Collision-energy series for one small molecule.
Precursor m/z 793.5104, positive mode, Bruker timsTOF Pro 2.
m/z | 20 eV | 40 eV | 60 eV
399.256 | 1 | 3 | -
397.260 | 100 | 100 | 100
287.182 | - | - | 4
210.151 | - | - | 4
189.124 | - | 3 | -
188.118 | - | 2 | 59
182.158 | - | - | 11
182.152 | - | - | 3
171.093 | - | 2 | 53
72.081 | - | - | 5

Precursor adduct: [2M+H]+
Based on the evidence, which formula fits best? C23H32N4O2
Predicted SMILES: C(=O)(NC(C)c1ccc(-n2ccnc2)cc1)C(NC(=O)C1CCCCC1)C(C)C
Which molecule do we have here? 2-(cyclohexylformamido)-N-{1-[4-(1H-imidazol-1-yl)phenyl]ethyl}-3-methylbutanamide
